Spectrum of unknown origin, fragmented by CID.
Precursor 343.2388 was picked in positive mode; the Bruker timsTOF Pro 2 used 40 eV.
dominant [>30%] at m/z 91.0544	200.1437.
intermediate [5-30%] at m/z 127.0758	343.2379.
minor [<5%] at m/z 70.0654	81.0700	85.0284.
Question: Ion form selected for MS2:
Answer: [M+H]+
Question: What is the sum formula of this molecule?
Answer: C21H30N2O2
Question: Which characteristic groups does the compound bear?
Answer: amide, tertiary amine, benzene ring, piperidine, pyrrolidine
Question: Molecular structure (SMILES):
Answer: O=C(CCC1CCCO1)NC1CC2CCC(C1)N2Cc1ccccc1
